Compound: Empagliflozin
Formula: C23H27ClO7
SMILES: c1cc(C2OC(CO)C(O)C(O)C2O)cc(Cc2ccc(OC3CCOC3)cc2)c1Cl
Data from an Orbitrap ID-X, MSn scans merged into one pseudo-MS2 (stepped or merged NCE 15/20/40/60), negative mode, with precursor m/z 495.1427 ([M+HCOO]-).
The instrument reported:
(44.998,53%), (55.018,3%), (59.013,4%) C2H3O2-, (359.104,3%) C20H20ClO4-, (371.104,21%) C21H20ClO4-, (431.125,4%) C23H24ClO6-, (449.136,56%) C23H26ClO7-, (495.141,100%)
